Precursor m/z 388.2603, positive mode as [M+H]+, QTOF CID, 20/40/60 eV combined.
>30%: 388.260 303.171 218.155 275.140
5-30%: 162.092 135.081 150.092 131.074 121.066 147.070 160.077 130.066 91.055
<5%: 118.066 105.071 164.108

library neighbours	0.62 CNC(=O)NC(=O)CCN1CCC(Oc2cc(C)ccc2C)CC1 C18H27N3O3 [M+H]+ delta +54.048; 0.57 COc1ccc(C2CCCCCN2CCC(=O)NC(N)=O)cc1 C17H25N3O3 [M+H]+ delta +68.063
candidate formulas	C13H35FN7O3P (+1.9 ppm), C22H33N3O3 (+2.1 ppm), C12H34FN9O2S (-2.6 ppm), C15H30FN9O2 (+6.1 ppm); 30 CHNOPSFCl formulas within 10 ppm
formula	C22H33N3O3
diagnostic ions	91.055 = benzyl/tropylium
smiles	COc1ccccc1C(CNC(=O)C1(C2(O)CNC2)CCC1)N1CCCCC1
name	1-(3-hydroxyazetidin-3-yl)-N-[2-(2-methoxyphenyl)-2-(piperidin-1-yl)ethyl]cyclobutane-1-carboxamide
